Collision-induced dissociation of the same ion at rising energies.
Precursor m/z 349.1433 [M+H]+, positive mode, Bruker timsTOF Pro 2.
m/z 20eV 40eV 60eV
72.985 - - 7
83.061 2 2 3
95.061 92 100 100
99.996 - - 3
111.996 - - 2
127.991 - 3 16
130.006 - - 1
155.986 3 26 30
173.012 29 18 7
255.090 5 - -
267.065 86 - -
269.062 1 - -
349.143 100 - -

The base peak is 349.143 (C17H22ClN4O2+) when the collision energy is low and 95.061 (C5H7N2+) when it is high.
- Which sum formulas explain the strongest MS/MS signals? 267.065 C11H12ClN4O2+; 173.012 C6H6ClN2O2+; 155.986 C6H3ClNO2+; 127.991 C5H3ClNO+; 95.061 C5H7N2+
- What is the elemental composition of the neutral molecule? C17H21ClN4O2
- 2D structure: c1(Cl)cc(C(=O)NCc2nc[nH]c2C)cnc1OC1CCCCC1
- Molecule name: 5-chloro-6-(cyclohexyloxy)-N-[(5-methyl-1H-imidazol-4-yl)methyl]pyridine-3-carboxamide
